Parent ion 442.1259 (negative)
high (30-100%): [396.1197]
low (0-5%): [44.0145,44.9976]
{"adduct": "[M+HCOO]-", "formula": "C18H21F2N3O3S", "precursor_ion": "C19H22F2N3O5S-", "fragments": "396.1197 C18H20F2N3O3S-", "smiles": "c1(F)cc(F)ccc1CNS(=O)(=O)c1cc2n(c1)CCN(CC(C)C)C2=O", "instrument": "Orbitrap ID-X", "collision_energy": "15% (normalized)"}
